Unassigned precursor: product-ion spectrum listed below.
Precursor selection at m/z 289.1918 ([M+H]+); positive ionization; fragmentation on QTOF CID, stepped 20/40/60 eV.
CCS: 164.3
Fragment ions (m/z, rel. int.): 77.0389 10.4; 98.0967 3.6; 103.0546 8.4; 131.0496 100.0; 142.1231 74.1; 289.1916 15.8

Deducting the [M+H]+ adduct from the precursor gives 289.1918 - 1.0073 = 288.1845 Da.
Considering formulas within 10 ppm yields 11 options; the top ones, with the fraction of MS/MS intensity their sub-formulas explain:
C14H25FN2O3 -1.4 ppm, 40%
C17H24N2O2 +2.6 ppm, 100%
C10H21FN8O +7.9 ppm, 45%
The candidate C17H24N2O2 wins on explained fragment intensity; error +2.6 ppm, RDBE 7.
Consistent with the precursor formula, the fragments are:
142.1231 C8H16NO+, loss of C9H9NO
131.0496 C9H7O+, loss of C8H18N2O
103.0546 C8H7+, loss of C9H18N2O2
98.0967 C6H12N+, loss of C11H13NO2
77.0389 C6H5+, loss of C11H20N2O2; phenyl
Give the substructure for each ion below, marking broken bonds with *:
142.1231 *CC1CCN(CCO)CC1
131.0496 *Cc1cc2ccccc2o1
The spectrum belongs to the C17H24N2O2 compound OCCN1CCC(CNCc2cc3ccccc3o2)CC1.
